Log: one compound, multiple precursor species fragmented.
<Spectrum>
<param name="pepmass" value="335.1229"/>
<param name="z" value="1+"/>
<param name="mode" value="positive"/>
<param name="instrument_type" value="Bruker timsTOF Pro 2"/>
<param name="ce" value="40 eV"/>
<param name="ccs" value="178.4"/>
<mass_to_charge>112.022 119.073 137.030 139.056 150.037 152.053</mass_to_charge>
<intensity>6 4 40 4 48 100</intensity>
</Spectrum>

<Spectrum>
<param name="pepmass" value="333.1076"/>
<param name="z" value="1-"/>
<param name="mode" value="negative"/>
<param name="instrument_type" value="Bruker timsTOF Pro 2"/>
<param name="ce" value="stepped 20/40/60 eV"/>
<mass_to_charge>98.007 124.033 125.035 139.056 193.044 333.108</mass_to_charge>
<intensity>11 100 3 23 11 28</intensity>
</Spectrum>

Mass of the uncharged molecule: 334.1156 from 335.1229 as [M+H]+, 334.1149 from 333.1076 as [M-H]-.
1. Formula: C17H19FN2O2S
2. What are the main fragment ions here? from the [M+H]+ precursor, 152.053 C8H10NS+; 150.037 C8H8NS+; 139.056 C8H8FO+; 137.030 C7H7NS+; 119.073 C8H9N+
3. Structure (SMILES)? COc1ccc(CC(=O)NC(c2nc(C)cs2)C2CC2)cc1F
